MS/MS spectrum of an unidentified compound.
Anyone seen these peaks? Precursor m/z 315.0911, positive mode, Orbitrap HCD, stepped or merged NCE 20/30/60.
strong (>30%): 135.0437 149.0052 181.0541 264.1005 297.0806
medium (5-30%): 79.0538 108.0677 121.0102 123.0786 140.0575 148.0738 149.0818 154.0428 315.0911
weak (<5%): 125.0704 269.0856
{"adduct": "[M+H]+", "formula": "C15H14N4O2S", "smiles": "Cc1cc(C)n2nc(SCc3ccccc3C(=O)O)nc2n1"}
